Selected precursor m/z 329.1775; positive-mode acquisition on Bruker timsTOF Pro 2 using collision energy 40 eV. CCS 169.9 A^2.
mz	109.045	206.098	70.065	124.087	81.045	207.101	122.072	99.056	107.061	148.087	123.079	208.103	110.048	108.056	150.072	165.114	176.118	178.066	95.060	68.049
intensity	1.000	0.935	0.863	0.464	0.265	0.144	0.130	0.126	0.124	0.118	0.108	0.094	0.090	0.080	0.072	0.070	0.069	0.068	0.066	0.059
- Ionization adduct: [M+H]+
- From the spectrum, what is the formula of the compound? C18H21FN4O
- Resolved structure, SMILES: CN(Cc1ncccn1)C1CCN(C(=O)Cc2cccc(F)c2)C1
